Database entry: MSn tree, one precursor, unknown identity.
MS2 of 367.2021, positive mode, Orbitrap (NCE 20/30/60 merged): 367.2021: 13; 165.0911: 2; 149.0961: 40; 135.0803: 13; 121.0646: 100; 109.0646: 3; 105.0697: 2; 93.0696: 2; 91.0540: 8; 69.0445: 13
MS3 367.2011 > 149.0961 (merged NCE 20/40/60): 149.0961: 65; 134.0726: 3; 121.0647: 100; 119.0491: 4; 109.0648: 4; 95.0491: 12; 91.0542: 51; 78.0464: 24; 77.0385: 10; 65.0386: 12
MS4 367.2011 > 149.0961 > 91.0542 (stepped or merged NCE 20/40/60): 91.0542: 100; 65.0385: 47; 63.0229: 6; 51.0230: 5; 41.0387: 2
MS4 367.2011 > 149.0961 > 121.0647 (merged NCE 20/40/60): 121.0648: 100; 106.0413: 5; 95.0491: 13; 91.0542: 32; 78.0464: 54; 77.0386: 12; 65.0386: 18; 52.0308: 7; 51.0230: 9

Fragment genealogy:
C22H27N2O3+ -(C12H14N2O2)-> C10H13O+ -(C3H6O)-> C7H7+
C22H27N2O3+ -(C12H14N2O2)-> C10H13O+ -(C2H4)-> C8H9O+
ADDUCT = [M+H]+
FORMULA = C22H26N2O3
SMILES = COc1ccc(CCCOC(Cn2ccnc2)c2ccc(OC)cc2)cc1
